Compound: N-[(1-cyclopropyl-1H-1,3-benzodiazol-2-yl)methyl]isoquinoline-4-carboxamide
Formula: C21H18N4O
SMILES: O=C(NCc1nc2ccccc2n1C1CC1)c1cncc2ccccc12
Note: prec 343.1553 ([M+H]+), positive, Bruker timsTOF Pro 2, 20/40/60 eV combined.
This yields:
high (30-100%) | 128.050 [C9H6N+]	156.045 [C10H6NO+]	171.092 [C11H11N2+]	343.156 [C21H19N4O+]
mid (5-30%) | 101.039	156.069 [C10H8N2+]	169.077 [C11H9N2+]
low (0-5%) | 77.039 [C6H5+]	102.034 [C7H4N+]	130.064 [C9H8N+]	131.062 [C8H7N2+]	132.069 [C8H8N2+]	143.061 [C9H7N2+]
